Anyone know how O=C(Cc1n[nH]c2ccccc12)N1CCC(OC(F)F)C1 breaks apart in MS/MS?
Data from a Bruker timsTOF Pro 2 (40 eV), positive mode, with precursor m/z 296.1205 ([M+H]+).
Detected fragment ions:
159.056 4 C9H7N2O+
138.073 4 C5H10F2NO+
131.061 100 C8H7N2+
104.050 5
77.039 4 C6H5+
70.066 11 C4H8N+
